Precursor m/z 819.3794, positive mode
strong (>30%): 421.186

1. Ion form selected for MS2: [2M+Na]+
2. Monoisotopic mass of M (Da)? 398.1954
3. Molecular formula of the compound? C21H26N4O4
4. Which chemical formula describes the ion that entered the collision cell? C42H52N8NaO8+
5. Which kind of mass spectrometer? Bruker timsTOF Pro 2
6. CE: 20 eV
7. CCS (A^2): 275.2
